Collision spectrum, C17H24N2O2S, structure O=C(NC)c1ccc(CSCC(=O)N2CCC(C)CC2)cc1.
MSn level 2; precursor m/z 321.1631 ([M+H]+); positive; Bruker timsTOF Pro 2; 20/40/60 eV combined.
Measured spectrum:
above 30% of base peak: 120.0813, 148.0763, 290.1215
5-30%: 100.1125, 121.0113, 149.0063, 321.1640
below 5%: 77.0389, 90.0467, 91.0542, 98.0969, 105.0338, 107.0498, 118.0417, 119.0734, 126.0919
Collision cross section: 170.7
